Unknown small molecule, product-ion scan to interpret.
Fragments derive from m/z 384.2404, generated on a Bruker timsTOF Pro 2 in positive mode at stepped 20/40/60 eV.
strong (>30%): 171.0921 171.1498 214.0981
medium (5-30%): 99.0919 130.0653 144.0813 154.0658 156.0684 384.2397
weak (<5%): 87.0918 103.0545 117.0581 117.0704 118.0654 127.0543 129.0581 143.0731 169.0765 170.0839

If [M+H]+ is correct, the neutral compound is 384.2404 - 1.0073 = 383.2331 Da.
Only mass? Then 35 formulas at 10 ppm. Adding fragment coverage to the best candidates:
C19H34N3O3P -1.7 ppm, 48%
C21H29N5O2 +2.6 ppm, 100%
C16H27F2N9 -6.8 ppm, 53%
C26H29N3 -7.9 ppm, 57%
C19H28F3N5 +9.0 ppm, 53%
The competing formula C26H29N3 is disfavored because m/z 171.1498, explained by C21H29N5O2 as C9H19N2O+, is not a subformula ion of it.
Formula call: C21H29N5O2 | +2.6 ppm | RDBE 10
Fragments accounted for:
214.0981 C12H12N3O+, loss of C9H18N2O
171.1498 C9H19N2O+, loss of C12H11N3O
171.0921 C11H11N2+, loss of C10H19N3O2
156.0684 C10H8N2+, loss of C11H22N3O2
154.0658 C11H8N+, loss of C10H22N4O2
118.0654 C8H8N+, loss of C13H22N4O2
99.0919 C5H11N2+, loss of C16H19N3O2
87.0918 C4H11N2+, loss of C17H19N3O2
Bond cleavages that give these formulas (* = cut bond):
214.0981 *C(=O)NCc1ccccc1-n1ccc(C)n1
171.1498 *N1CCN(C2CCOCC2)CC1
171.0921 *Cc1ccccc1-n1ccc(C)n1
156.0684 *c1ccccc1-n1ccc(C)n1
In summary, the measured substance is Cc1ccn(-c2ccccc2CNC(=O)N2CCN(C3CCOCC3)CC2)n1, of composition C21H29N5O2.
